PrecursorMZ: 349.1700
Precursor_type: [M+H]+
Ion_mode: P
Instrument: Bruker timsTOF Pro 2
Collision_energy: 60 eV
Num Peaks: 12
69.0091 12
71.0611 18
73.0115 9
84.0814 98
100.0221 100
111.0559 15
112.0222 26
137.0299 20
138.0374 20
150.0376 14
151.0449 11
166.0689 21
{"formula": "C17H24N4O2S", "smiles": "CCc1noc(CCCC(=O)N2CCCCC2c2nc(C)cs2)n1"}
